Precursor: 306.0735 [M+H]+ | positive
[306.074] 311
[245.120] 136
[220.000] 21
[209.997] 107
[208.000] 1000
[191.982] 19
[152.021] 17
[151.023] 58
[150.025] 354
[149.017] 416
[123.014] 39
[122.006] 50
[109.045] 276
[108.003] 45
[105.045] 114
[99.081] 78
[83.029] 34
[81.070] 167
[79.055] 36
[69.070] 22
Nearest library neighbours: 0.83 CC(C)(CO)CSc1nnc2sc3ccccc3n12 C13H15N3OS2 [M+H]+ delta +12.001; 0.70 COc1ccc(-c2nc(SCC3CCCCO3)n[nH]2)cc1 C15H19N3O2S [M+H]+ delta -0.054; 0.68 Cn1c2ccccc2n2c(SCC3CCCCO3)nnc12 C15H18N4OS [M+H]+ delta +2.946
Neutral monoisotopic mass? 305.0657
Anyone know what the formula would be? C14H15N3OS2
Label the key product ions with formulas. 208.000 C8H6N3S2+; 99.081 C6H11O+; 81.070 C6H9+; 79.055 C6H7+
Substructure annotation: thioether; benzene ring; thiazole
Suggested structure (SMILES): CC1CC(Sc2nnc3sc4ccccc4n23)CCO1
MS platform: Bruker timsTOF Pro 2
Which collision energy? stepped 20/40/60 eV
CCS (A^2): 165.2
